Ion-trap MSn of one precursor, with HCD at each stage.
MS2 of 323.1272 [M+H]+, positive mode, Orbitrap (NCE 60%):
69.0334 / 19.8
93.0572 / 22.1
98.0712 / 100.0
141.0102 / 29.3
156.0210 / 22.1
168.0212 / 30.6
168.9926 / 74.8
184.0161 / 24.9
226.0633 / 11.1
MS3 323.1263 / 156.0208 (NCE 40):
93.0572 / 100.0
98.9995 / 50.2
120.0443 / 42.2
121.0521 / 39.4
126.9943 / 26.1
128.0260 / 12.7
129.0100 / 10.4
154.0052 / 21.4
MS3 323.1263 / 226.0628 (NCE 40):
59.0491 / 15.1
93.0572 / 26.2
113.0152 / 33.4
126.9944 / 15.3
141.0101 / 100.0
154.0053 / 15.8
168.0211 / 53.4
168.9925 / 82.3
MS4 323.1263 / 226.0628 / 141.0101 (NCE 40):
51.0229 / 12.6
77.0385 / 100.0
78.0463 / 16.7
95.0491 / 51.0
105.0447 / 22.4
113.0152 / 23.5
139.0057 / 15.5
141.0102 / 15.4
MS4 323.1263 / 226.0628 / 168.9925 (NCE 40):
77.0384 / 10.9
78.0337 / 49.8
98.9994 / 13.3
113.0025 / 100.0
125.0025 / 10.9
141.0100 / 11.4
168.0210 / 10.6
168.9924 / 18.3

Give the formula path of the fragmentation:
C15H20ClN4O2+, minus C8H13N3O gives C7H7ClNO+
C15H20ClN4O2+, minus C4H7N3 gives C11H13ClNO2+, minus C4H7NO gives C7H6ClO+
C15H20ClN4O2+, minus C4H7N3 gives C11H13ClNO2+, minus C4H9 gives C7H4ClNO2+
Neutral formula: C15H19ClN4O2
Structural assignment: COc1ccc(Cl)cc1NC(=O)C(C)Cn1nc(C)nc1C
Name: N-(5-chloro-2-methoxyphenyl)-3-(3,5-dimethyl-1H-1,2,4-triazol-1-yl)-2-methylpropanamide
